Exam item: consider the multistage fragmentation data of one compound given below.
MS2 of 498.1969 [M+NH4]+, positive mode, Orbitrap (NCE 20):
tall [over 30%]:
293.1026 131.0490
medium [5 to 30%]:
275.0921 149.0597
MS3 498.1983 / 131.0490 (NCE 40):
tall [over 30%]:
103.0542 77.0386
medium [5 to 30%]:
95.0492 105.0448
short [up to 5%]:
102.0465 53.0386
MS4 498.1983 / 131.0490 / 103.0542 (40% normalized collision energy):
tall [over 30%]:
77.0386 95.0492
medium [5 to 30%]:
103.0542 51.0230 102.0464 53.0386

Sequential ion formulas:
C23H32NO11+, minus C14H25NO10 gives C9H7O+, minus CO gives C8H7+
{"formula": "C23H28O11", "class": "Fatty Acyls / Fatty acyl glycosides", "smiles": "COC(=O)C1=CC(O)C(O)C(OC2OC(CO)C(O)C(O)C2OC(=O)C=Cc2ccccc2)C1"}
